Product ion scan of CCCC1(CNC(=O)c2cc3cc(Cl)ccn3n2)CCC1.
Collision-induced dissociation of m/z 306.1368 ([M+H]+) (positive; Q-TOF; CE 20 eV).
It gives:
179.0014 1.00
196.0278 0.75
306.1379 0.29
197.0265 0.08
